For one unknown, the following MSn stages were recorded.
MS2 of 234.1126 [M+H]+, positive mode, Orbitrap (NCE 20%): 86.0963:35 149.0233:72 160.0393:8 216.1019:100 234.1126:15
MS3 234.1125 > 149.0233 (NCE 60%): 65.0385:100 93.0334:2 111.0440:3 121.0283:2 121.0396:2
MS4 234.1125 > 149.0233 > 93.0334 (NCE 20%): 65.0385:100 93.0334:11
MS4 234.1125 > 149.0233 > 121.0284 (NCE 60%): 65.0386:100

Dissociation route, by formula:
C13H16NO3+ -(C5H11N)-> C8H5O3+ -(C2O2)-> C6H5O+
C13H16NO3+ -(C5H11N)-> C8H5O3+ -(CO)-> C7H5O2+
Q: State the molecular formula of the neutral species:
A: C13H15NO3
Q: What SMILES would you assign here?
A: O=C(O)c1ccccc1C(=O)N1CCCCC1
